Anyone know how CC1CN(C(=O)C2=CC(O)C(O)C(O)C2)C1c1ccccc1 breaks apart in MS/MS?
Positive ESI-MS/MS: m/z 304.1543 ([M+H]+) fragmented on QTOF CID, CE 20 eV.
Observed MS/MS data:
strong (>30%): 126.0558 139.0400 168.0665
medium (5-30%): 150.0563 131.0863 186.0770 122.0610 304.1553
